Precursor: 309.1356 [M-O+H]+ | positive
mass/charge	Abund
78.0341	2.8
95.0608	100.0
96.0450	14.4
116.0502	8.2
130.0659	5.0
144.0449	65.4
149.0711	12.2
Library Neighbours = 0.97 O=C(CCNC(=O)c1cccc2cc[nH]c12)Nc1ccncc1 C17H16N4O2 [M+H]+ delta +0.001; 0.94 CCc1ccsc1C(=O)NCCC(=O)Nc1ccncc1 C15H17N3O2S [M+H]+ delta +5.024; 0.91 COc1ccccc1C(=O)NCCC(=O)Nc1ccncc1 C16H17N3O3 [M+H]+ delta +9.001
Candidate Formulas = C14H17FN4O4 (-0.4 ppm), C16H21ClN2O3 (-2.6 ppm), C16H20O7 (+7.2 ppm); 48 CHNOPSFCl formulas within 10 ppm
Formula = C16H21ClN2O3
Precursor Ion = C16H22ClN2O2+
Smiles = Cc1cc(Cl)c(C(=O)NC(C)C(=O)N2CCOCC2)cc1C
Name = 2-chloro-4,5-dimethyl-N-[1-(morpholin-4-yl)-1-oxopropan-2-yl]benzamide
Instrument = Bruker timsTOF Pro 2
Collision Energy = 40 eV
Ccs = 176.7
